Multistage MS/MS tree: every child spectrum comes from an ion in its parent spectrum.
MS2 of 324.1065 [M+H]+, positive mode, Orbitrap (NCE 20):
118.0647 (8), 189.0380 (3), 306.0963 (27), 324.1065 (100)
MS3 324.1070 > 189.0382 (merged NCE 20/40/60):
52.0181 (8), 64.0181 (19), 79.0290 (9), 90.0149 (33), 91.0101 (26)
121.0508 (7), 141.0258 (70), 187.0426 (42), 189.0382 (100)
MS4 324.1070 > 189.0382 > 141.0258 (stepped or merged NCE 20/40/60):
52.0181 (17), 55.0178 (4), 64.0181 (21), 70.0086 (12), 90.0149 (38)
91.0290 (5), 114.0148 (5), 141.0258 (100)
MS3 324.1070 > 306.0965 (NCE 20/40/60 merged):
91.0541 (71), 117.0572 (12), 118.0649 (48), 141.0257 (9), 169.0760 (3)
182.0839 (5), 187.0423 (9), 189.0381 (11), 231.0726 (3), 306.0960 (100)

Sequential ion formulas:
C14H13F3N5O+ -(C8H9NO)-> C6H4F3N4+ -(FHN2)-> C6H3F2N2+
C14H13F3N5O+ -(H2O)-> C14H11F3N5+
formula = C14H12F3N5O
smiles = OC(CNc1ccc2nnc(C(F)(F)F)n2n1)c1ccccc1
